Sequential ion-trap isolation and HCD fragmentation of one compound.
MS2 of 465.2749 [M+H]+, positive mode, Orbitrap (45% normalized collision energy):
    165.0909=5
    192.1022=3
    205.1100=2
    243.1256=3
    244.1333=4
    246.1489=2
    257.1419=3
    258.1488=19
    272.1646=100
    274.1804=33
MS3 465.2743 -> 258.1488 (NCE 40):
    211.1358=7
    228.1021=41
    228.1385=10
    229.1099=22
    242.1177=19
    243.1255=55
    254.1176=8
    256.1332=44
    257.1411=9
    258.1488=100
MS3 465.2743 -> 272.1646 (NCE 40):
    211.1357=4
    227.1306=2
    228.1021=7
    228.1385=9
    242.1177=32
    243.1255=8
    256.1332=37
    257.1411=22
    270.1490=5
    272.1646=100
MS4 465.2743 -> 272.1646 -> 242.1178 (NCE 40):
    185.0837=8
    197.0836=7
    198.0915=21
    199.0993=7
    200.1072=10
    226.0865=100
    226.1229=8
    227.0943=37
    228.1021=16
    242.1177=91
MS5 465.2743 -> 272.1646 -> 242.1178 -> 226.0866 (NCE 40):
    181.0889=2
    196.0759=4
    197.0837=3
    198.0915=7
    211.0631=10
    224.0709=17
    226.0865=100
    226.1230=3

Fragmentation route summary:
C28H37N2O4+ -(C12H17NO2)-> C16H20NO2+
C28H37N2O4+ -(C11H15NO2)-> C17H22NO2+ -(C2H6)-> C15H16NO2+ -(CH4)-> C14H12NO2+
What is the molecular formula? C28H36N2O4
What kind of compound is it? Alkaloids and derivatives / Emetine alkaloids
Origin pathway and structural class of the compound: Alkaloids / Tyrosine alkaloids / Isoquinoline alkaloids
In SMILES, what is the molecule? CCC1CN2CCc3cc(OC)c(OC)cc3C2CC1CC1=NCCc2cc(O)c(OC)cc21
Name: Psychotrine
